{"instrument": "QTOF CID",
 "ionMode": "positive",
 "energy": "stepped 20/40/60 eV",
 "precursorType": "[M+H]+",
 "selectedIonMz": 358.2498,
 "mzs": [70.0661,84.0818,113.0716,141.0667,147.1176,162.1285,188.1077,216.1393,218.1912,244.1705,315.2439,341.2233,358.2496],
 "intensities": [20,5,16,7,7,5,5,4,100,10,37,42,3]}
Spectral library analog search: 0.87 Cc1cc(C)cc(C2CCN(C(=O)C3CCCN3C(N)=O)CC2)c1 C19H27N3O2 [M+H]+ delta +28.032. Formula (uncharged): C21H31N3O2. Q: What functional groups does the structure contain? amide; urea; benzene ring; piperidine; pyrrolidine. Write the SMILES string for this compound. CC(C)(C)c1ccc(C2CCN(C(=O)C3CCCN3C(N)=O)CC2)cc1.
